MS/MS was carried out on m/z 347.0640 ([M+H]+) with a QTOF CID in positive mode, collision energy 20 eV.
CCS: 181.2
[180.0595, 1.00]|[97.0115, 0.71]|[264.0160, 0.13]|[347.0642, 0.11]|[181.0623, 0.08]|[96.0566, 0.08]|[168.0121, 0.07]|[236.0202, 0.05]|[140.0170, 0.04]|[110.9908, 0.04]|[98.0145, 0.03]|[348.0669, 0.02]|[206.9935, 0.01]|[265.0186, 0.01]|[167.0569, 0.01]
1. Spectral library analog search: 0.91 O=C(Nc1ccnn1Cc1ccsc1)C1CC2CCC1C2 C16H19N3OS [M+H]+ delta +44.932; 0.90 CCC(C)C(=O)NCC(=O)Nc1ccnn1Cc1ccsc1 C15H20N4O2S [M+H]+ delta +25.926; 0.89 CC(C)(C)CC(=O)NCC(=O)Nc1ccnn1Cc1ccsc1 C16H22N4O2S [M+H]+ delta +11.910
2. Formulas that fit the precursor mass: C12H21ClFO4PS (-1.0 ppm), C15H14N4O2S2 (+2.6 ppm), C12H10ClF3N6O (+3.0 ppm), C11H12ClFN6O4 (-7.3 ppm), C10H12F2N8S2 (-7.9 ppm); 127 CHNOPSFCl formulas within 10 ppm
3. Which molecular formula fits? C15H14N4O2S2
4. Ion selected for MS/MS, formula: C15H15N4O2S2+
5. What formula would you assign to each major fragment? 180.0595 C8H10N3S+, 97.0115 C5H5S+, 96.0566 C4H6N3+
6. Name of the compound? 2-[(thiophen-3-yl)formamido]-N-{1-[(thiophen-3-yl)methyl]-1H-pyrazol-5-yl}acetamide
7. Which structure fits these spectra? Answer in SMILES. O=C(CNC(=O)c1ccsc1)Nc1ccnn1Cc1ccsc1
